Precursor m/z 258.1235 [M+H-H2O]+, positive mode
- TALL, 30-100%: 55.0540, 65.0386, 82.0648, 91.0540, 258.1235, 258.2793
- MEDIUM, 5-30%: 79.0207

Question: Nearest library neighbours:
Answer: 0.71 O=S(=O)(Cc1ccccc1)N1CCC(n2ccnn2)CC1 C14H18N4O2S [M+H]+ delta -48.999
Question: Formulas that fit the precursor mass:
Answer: C14H17N3O3 (-0.7 ppm), C6H19ClFN7O2 (-1.8 ppm), C8H18N7O2P (+3.0 ppm), C9H20F3N3OS (-4.1 ppm); 10 CHNOPSFCl formulas within 5 ppm
Question: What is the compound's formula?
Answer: C14H17N3O3
Question: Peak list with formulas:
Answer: 91.0540 C7H7+; 82.0648 C5H8N+; 65.0386 C5H5+; 55.0540 C4H7+
Question: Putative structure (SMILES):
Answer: NC(=O)C1CCC2CN1C(=O)N2OCc1ccccc1
Question: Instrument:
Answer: Orbitrap ID-X, MSn scans merged into one pseudo-MS2
Question: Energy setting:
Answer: NCE 20/30/40/60 merged
